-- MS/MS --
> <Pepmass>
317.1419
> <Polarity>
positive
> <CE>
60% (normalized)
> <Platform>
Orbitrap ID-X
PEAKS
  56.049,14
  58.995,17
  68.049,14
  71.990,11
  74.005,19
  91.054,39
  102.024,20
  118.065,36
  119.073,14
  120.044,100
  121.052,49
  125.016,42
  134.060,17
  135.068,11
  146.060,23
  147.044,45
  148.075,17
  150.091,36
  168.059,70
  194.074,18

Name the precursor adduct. [M+H]+
What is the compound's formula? C16H20N4OS
Identify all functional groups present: methoxy; aniline nitrogen; benzene ring; piperazine
Molecular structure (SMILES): COc1ccccc1N1CCN(c2nnc(C3CC3)s2)CC1
